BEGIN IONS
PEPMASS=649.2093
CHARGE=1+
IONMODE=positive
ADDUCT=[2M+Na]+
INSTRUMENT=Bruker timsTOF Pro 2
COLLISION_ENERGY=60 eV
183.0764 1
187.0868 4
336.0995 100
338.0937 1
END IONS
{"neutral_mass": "313.1096", "formula": "C13H19N3O4S", "fragments": "187.0868 C11H11N2O+", "smiles": "COc1ccc(NC(=O)CN2CCCN(C)S2(=O)=O)cc1"}
